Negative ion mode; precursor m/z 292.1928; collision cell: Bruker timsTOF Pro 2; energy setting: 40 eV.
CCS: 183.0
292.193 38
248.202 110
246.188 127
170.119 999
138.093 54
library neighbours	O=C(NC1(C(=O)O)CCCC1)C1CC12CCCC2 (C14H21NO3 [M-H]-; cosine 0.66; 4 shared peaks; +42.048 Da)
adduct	[M-H]-
formula	C17H27NO3
neutral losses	CO2 (carbon dioxide) to 248.202, CH2O2 (formic acid (or H2O + CO)) to 246.188
smiles	C1(CC(NC(=O)C2CCC3CC3C2)C(=O)O)CCCCC1
name	2-({bicyclo[4.1.0]heptan-3-yl}formamido)-3-cyclohexylpropanoic acid
